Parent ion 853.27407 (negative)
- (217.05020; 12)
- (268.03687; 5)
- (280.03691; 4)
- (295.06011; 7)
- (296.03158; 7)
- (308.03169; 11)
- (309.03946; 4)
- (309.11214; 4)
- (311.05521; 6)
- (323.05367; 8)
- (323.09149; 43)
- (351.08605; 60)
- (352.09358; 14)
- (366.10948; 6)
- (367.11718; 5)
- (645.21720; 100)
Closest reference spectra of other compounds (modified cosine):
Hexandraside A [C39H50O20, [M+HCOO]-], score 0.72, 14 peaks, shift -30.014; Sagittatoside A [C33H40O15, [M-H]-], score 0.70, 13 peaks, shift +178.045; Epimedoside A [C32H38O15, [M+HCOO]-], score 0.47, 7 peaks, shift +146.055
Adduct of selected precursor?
[M+HCOO]-
Suggest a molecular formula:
C38H48O19
Can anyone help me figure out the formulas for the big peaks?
645.21720 C32H37O14-, 367.11718 C21H19O6-, 366.10948 C21H18O6-
Degrees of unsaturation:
15
Is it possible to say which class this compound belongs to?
Phenylpropanoids and polyketides > Flavonoids > Flavonoid glycosides
What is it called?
Epimedin B
Which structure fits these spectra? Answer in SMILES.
COc1ccc(-c2oc3c(CC=C(C)C)c(OC4OC(CO)C(O)C(O)C4O)cc(O)c3c(=O)c2OC2OC(C)C(O)C(O)C2OC2OCC(O)C(O)C2O)cc1
Instrument:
Orbitrap ID-X
Which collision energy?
stepped or merged NCE 15/20/60
